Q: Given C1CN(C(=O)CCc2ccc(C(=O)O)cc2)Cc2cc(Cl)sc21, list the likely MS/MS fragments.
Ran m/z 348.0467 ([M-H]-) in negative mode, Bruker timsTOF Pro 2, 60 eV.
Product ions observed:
mz,intensity,formula
148.0755,20,C9H10NO-
142.9724,32,C6H4ClS-
136.0227,51,C7H6NS-
135.0147,11,C7H5NS-
134.0070,19,C7H4NS-
130.0673,8,C9H8N-
122.0071,7,C6H4NS-
120.9997,100,C6H3NS-
109.0113,14,C6H5S-
106.9958,37,C6H3S-
96.9845,20,
80.9797,6,C4HS-
